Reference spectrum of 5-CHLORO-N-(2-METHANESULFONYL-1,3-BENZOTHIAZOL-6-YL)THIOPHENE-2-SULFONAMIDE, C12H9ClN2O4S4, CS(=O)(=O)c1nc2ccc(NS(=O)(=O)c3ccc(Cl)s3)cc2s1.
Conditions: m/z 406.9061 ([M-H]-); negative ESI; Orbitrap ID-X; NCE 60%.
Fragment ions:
+++, over 30%: 57.9751, 94.9829, 200.9704, 226.9734, 227.9812, 236.9469. ++, 5 to 30%: 80.9798, 196.0091.
